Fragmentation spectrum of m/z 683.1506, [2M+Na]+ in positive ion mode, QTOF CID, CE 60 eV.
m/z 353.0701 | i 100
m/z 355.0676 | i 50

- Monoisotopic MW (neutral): 330.0805
- Anyone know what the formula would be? C14H19ClN2O3S
